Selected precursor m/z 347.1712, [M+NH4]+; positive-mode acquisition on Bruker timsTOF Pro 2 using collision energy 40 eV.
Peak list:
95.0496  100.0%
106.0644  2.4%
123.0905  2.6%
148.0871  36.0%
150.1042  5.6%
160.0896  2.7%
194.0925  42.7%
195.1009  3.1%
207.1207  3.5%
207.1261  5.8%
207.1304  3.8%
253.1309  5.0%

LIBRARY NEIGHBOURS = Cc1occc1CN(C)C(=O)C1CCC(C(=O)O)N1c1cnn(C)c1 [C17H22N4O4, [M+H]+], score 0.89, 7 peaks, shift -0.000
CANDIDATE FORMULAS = C17H19N3O4 (-0.6 ppm), C12H20ClN7O2 (+2.0 ppm), C18H15N7 (-4.6 ppm), C16H22F2NO2P (+5.3 ppm), C15H18F3N3O2 (+6.9 ppm); 47 CHNOPSFCl formulas within 10 ppm
FORMULA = C17H19N3O4
FRAGMENTS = 194.0925 C9H12N3O2+; 150.1042 C8H12N3+; 148.0871 C8H10N3+; 95.0496 C6H7O+
GROUPS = amide, benzene ring, imidazole
SMILES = C(=O)(NCC1CCOC1c1nccn1C)c1ccc2c(c1)OCO2
